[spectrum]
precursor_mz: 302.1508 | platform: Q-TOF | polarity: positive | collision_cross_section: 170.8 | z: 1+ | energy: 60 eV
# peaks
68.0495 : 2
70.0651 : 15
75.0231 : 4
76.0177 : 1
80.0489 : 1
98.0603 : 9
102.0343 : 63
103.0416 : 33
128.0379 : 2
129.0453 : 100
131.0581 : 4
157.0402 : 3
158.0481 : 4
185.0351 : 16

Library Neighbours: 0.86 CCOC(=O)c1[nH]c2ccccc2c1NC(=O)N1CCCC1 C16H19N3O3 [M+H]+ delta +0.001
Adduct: [M+H]+
Formula: C16H19N3O3
Fragments: 185.0351 C10H5N2O2+, 158.0481 C9H6N2O+, 129.0453 C8H5N2+, 98.0603 C5H8NO+, 70.0651 C4H8N+
Smiles: C=CCN(C)C(=O)Nc1c(C(=O)OCC)[nH]c2ccccc12
